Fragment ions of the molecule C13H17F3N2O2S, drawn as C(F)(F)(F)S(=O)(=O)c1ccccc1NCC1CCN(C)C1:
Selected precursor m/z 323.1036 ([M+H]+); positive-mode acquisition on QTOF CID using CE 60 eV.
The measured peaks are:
Large (> 30 %)	82.065 [C5H8N+], 84.081 [C5H10N+], 96.081 [C6H10N+], 98.097 [C6H12N+], 104.050 [C7H6N+]
Medium (5–30 %)	70.065 [C4H8N+], 77.038 [C6H5+], 81.057 [C5H7N+], 93.058 [C6H7N+], 106.064 [C7H8N+], 117.058 [C8H7N+], 130.065 [C9H8N+], 131.073 [C9H9N+], 132.081, 146.096 [C10H12N+], 159.105
CCS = 161.1
